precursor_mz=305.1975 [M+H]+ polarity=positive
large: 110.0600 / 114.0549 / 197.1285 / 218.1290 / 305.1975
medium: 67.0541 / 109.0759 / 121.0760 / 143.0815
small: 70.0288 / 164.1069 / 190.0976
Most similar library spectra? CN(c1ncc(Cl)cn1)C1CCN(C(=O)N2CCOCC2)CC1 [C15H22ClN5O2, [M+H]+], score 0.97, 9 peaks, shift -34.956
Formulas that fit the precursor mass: C16H24N4O2 (+1.0 ppm), C16H32OS2 (+2.5 ppm), C13H25FN4O3 (-2.8 ppm), C11H25ClN8 (+3.8 ppm); 6 CHNOPSFCl formulas within 5 ppm
Give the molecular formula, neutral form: C16H24N4O2
Assigned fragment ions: 218.1290 C12H16N3O+, 197.1285 C10H17N2O2+, 143.0815 C6H11N2O2+, 114.0549 C5H8NO2+, 110.0600 C6H8NO+
Predicted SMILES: CN(c1ccccn1)C1CCN(C(=O)N2CCOCC2)CC1
Instrument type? Orbitrap ID-X
Which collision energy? 30% (normalized)
